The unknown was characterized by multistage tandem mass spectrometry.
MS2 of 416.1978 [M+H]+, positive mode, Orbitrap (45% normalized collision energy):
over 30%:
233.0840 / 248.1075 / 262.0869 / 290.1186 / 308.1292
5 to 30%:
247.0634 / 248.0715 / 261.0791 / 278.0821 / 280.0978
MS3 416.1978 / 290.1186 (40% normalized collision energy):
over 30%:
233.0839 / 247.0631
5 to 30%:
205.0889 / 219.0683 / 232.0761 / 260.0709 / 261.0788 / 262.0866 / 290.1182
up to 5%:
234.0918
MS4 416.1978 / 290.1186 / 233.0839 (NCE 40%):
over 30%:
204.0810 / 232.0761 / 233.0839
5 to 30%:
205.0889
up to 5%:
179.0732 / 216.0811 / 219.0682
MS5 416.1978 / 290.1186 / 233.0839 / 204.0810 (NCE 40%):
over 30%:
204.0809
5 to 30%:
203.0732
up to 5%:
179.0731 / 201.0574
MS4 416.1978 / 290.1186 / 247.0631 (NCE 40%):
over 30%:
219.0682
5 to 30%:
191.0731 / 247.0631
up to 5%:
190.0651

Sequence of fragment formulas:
C25H26N3O3+, minus C6H10N2O gives C19H16NO2+, minus C3H5O gives C16H11NO+, minus CHO gives C15H10N+
C25H26N3O3+, minus C6H10N2O gives C19H16NO2+, minus C3H7 gives C16H9NO2+
1. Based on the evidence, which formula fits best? C25H25N3O3
2. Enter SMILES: CCOc1cc(C(Nc2cc(C)ccn2)c2ccc3cccnc3c2O)ccc1OC
